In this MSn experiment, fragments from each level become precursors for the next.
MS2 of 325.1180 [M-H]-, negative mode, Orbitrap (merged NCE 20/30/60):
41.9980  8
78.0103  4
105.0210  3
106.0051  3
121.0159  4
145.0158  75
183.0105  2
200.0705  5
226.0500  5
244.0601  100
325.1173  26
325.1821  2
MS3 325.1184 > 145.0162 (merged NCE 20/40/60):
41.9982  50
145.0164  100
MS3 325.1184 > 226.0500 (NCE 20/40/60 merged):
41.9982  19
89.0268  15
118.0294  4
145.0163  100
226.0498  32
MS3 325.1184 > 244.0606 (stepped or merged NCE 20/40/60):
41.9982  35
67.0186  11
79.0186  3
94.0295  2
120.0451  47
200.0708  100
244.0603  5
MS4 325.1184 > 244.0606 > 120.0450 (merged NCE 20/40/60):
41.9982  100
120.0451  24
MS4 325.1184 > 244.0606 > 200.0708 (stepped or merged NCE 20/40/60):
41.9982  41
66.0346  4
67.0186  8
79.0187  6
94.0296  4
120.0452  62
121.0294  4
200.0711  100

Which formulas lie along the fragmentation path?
C18H17N2O4- -(C10H14NO2)-> C8H3NO2-
C18H17N2O4- -(C5H9NO)-> C13H8NO3-
{"formula": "C18H18N2O4", "smiles": "CC(C)CNC(=O)c1ccc2c(c1)C(=O)N(Cc1ccco1)C2=O", "name": "2-(2-furylmethyl)-N-isobutyl-1,3-dioxo-5-isoindolinecarboxamide"}
